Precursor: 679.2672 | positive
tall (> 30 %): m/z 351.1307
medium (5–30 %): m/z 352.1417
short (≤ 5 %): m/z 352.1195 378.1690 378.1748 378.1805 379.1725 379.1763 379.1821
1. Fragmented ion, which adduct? [2M+Na]+
2. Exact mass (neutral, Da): 328.1399
3. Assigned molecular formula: C16H19F3N2O2
4. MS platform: Bruker timsTOF Pro 2
5. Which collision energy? 20 eV
6. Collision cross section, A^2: 246.0
